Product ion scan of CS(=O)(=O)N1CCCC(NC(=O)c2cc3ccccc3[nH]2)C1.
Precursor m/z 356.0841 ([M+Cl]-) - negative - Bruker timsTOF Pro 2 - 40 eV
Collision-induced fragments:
mass	height	ion
93.998	102	CH4NO2S-
116.052	101	C8H6N-
159.054	100
225.103	58	C14H13N2O-
225.108	89
242.129	999	C14H16N3O-
243.138	75	C14H17N3O-
320.108	385	C15H18N3O3S-
